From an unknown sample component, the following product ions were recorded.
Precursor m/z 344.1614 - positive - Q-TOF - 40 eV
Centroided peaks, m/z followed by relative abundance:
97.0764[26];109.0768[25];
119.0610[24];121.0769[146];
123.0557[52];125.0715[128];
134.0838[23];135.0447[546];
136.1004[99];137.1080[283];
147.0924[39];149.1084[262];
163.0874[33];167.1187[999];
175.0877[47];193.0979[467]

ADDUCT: [M+H]+
NEUTRAL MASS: 343.1532
PRECURSOR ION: C18H22N3O4+
FRAGMENTS: 193.0979 C10H13N2O2+; 167.1187 C9H15N2O+; 135.0447 C8H7O2+
FORMULA: C18H21N3O4
GROUPS: amide; benzene ring; imidazole
SMILES: CCn1ccnc1C1OCCC1C(=O)NCc1cccc2c1OCO2
NAME: (2R,3R)-N-[(1,3-dioxaindan-4-yl)methyl]-2-(1-ethyl-1H-imidazol-2-yl)oxolane-3-carboxamide
